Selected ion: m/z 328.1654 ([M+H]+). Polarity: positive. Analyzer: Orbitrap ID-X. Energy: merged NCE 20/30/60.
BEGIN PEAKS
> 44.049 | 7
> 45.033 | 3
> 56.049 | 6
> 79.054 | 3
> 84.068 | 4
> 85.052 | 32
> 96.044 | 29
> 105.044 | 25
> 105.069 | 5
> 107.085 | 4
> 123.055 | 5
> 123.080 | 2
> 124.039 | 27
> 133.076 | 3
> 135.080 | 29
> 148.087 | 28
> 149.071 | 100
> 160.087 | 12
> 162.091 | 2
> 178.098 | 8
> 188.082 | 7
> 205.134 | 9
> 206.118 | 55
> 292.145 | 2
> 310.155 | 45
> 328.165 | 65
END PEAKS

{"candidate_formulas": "C18H21N3O3 (-0.5 ppm), C9H23FN7O3P (-0.9 ppm), C12H27Cl2N5O (-3.5 ppm); 18 CHNOPSFCl formulas within 5 ppm", "formula": "C18H21N3O3", "fragments": "310.155 C18H20N3O2+, 206.118 C12H16NO2+, 149.071 C8H9N2O+", "groups": "amide, benzene ring, pyridine", "smiles": "Cc1ccc(OCC(=O)NCCNC(=O)c2ccccn2)cc1C"}
